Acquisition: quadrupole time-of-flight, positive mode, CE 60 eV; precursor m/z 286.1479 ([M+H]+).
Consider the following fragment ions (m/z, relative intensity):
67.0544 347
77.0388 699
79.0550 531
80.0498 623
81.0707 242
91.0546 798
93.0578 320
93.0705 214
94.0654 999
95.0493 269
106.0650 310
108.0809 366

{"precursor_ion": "C14H24NO3S+", "fragments": "108.0809 C7H10N+, 94.0654 C6H8N+, 93.0578 C6H7N+, 91.0546 C7H7+, 80.0498 C5H6N+, 79.0550 C6H7+, 77.0388 C6H5+, 67.0544 C5H7+", "formula": "C14H23NO3S", "rdbe": "4", "smiles": "O=S(=O)(CC1CCC1)N1CC2(CCCO2)C1C1CC1"}
